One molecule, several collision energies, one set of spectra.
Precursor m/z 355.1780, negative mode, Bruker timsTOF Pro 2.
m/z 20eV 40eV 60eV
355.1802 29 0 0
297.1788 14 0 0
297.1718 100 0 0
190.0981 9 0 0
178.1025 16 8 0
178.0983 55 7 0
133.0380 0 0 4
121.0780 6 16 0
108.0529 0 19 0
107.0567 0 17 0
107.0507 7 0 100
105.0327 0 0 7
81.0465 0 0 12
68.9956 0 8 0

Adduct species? [M-H]-
Major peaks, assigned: 121.0780 C7H9N2-, 107.0507 C7H7O-, 81.0465 C4H5N2-
Molecular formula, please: C19H24N4O3
Enter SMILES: Cc1ccc(OCC(=O)NCC2CC(=O)N(C)C2c2cnn(C)c2)cc1
